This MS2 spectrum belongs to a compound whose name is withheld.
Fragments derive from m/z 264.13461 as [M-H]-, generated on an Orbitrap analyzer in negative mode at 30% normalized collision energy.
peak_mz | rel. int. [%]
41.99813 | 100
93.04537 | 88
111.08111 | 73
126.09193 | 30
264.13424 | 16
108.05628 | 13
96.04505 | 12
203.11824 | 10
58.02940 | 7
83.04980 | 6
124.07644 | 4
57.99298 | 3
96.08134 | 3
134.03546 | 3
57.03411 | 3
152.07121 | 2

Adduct [M-H]- -> M = 264.13461 + 1.0073 = 265.1419 Da
At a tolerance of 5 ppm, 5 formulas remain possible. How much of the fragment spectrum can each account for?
C8H20ClN7O +0.4 ppm, 67%
C7H20N7O2P +1.0 ppm, 96%
C11H21F2N3S -2.0 ppm, 29%
C13H19N3O3 -2.8 ppm, 100%
The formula C13H19N3O3 best accounts for the observed fragments, at -2.8 ppm and RDBE 6.
Annotated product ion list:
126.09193 C7H12NO-, loss of C6H6N2O2
111.08111 C7H11O-, loss of C6H7N3O2
96.04505 C5H6NO-, loss of C8H12N2O2
93.04537 C5H5N2-, loss of C8H13NO3
41.99813 CNO-, loss of C12H18N2O2; cyanate
Compound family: Organoheterocyclic compounds / Pyridines and derivatives
So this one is pyroxamide, C13H19N3O3, with SMILES O=C(CCCCCCC(=O)Nc1cccnc1)NO.
